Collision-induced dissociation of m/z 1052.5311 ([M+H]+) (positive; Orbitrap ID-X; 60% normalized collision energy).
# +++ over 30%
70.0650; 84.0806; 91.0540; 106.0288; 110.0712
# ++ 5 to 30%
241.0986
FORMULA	C52H69N13O11
GROUPS	carboxylic acid; amide; phenol; carbamate; guanidine; benzene ring; pyridine
SMILES	CCC(C)C(NC(=O)C1CCCN1C(=O)C(Cc1cnc[nH]1)NC(=O)C(CCCCNC(=O)C(CCCN=C(N)N)NC(=O)OCc1ccccc1)NC(=O)C(Cc1ccc(O)cc1)NC(=O)c1cccnc1)C(=O)O
